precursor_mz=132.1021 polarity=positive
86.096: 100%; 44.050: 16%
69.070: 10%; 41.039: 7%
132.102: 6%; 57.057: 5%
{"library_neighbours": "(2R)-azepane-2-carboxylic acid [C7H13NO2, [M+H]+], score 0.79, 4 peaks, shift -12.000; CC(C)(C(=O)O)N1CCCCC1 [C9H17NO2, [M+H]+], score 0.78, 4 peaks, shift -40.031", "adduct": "[M+H]+", "formula": "C6H13NO2", "fragments": "86.096 C5H12N+, 69.070 C5H9+, 57.057 C3H7N+, 44.050 C2H6N+, 41.039 C3H5+", "class": "Carboxylic acids and derivatives / Amino acids, peptides, and analogues", "smiles": "C(C)C(C)C(N)C(=O)O", "name": "D-Isoleucine", "instrument": "Orbitrap ID-X", "collision_energy": "NCE 15/20/60 merged"}
